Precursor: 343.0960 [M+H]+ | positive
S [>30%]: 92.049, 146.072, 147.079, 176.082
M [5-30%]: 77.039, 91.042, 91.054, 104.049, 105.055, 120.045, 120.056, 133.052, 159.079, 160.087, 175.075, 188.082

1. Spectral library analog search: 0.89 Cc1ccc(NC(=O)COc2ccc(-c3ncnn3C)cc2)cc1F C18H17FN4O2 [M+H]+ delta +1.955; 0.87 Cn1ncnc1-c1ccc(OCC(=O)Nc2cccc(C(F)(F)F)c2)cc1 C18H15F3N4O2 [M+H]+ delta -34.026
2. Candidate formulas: C17H15ClN4O2 (+1.1 ppm), C13H13F3N6S (+3.7 ppm), C11H15F4N4O2P (+5.4 ppm), C11H17ClF2N4O4 (-5.6 ppm); 102 CHNOPSFCl formulas within 10 ppm
3. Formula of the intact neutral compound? C17H15ClN4O2
4. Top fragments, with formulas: 188.082 C10H10N3O+; 176.082 C9H10N3O+; 146.072 C8H8N3+; 120.045 C7H6NO+; 92.049 C6H6N+
5. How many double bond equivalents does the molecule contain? 12
6. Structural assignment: Cn1ncnc1-c1ccc(OCC(=O)Nc2cccc(Cl)c2)cc1
7. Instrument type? Bruker timsTOF Pro 2
8. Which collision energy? 60 eV
9. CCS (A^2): 186.5
